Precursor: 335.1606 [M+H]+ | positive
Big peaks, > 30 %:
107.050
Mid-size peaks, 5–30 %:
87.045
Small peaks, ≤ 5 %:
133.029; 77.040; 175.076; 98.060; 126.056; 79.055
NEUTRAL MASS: 334.1529
FORMULA: C17H22N2O5
GROUPS: carboxylic acid, amide, lactam, benzene ring
SMILES: CN1CC(C(=O)NCc2ccc(OCCCC(=O)O)cc2)CC1=O
NAME: 4-(4-{[(1-methyl-5-oxopyrrolidin-3-yl)formamido]methyl}phenoxy)butanoic acid
INSTRUMENT: Bruker timsTOF Pro 2
COLLISION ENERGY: 40 eV
CCS: 170.5
